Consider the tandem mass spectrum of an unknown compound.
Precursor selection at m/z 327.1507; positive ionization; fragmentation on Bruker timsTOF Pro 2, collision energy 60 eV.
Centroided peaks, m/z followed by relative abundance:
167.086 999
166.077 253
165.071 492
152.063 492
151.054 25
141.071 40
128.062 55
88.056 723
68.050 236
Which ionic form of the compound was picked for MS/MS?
[M+H]+
Molecular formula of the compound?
C19H19FN2O2
Give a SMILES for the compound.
NC(=O)C1CC(F)CN1C(=O)Cc1ccc(-c2ccccc2)cc1
